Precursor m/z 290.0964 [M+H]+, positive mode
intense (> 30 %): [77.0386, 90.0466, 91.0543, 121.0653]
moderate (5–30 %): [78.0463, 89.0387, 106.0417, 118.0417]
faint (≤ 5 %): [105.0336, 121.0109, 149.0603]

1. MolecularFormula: C14H15N3O2S
2. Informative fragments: 105.0336 = benzoyl, 91.0543 = benzyl/tropylium, 77.0386 = phenyl
3. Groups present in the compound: ester; methoxy; thioether; benzene ring
4. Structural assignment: c1cc(C(=O)OC)ccc1CSc1nnc(C2CC2)[nH]1
5. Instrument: Bruker timsTOF Pro 2
6. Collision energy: 60 eV
7. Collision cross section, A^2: 165.3
